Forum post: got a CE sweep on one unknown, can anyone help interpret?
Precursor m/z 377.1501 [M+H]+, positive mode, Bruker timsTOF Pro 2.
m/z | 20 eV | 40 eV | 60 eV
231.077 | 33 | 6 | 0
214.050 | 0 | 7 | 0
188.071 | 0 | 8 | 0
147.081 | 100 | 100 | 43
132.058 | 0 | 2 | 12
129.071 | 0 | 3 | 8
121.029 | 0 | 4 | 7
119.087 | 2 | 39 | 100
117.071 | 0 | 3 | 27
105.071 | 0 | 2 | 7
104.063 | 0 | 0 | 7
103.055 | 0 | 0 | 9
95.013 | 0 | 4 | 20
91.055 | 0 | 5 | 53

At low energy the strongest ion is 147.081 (C10H11O+), but at high energy 119.087 (C9H11+) outgrows it.
Question: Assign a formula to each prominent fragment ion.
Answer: 231.077 C12H11N2O3+, 147.081 C10H11O+, 132.058 C9H8O+, 119.087 C9H11+, 117.071 C9H9+, 95.013 C5H3O2+, 91.055 C7H7+
Question: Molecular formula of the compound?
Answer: C22H20N2O4
Question: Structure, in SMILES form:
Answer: Cc1cccc2c1OCCC2NC(=O)c1ccc(NC(=O)c2ccco2)cc1
